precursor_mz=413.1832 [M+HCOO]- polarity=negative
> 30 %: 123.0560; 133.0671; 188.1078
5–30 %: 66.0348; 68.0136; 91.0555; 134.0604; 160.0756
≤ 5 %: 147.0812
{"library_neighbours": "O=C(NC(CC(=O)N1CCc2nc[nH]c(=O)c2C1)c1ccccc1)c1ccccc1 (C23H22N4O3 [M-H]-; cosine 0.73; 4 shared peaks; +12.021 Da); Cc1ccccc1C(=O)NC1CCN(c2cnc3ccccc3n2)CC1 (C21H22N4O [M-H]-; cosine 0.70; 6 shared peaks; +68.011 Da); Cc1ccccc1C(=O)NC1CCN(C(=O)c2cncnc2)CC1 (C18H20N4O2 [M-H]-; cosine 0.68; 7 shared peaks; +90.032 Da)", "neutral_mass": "368.1848", "candidate_formulas": "C20H24N4O3 (+0.4 ppm), C12H25F5N4O3 (+0.9 ppm), C17H25FN4O4 (-2.7 ppm), C15H24F4N4O2 (+4.0 ppm), C18H29N2O4P (-4.1 ppm); 57 CHNOPSFCl formulas within 10 ppm", "formula": "C20H24N4O3", "smiles": "Cc1ccc(C(=O)NC2CCN(C(=O)c3cc(C(N)=O)cn3C)CC2)cc1", "instrument": "Bruker timsTOF Pro 2", "collision_energy": "60 eV", "ccs": "205.9"}
